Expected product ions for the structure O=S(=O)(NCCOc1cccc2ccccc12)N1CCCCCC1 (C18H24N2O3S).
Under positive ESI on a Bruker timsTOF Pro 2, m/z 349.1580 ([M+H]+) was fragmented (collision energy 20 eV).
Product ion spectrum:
205.1010 1.000
349.1591 0.253 <C18H25N2O3S+>
162.0591 0.146 <C6H12NO2S+>
145.0656 0.069 <C10H9O+>
250.0539 0.047 <C12H12NO3S+>
186.0925 0.036 <C12H12NO+>
187.0991 0.030 <C12H13NO+>
100.1131 0.030 <C6H14N+>
98.0974 0.023 <C6H12N+>
285.1974 0.020
242.1548 0.020
CCS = 172.8
